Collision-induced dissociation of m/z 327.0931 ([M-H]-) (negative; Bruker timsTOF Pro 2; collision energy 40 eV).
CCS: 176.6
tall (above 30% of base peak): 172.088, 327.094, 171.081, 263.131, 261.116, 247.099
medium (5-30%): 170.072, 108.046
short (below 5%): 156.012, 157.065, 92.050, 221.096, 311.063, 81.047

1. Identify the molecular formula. C16H16N4O2S
2. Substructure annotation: aniline nitrogen, sulfonamide, benzene ring, pyridine, imidazole
3. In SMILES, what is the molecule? c1cnc(-c2cccc(NS(=O)(=O)c3ccc(C)nc3)c2)n1C
